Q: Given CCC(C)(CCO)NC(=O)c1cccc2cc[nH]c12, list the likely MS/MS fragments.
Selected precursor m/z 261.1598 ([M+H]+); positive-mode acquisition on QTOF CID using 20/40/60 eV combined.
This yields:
83.0838,5;89.0387,6;95.0876,2;116.0494,76;118.0638,4;144.0448,100;145.0423,3;161.0708,32
CCS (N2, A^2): 161.3
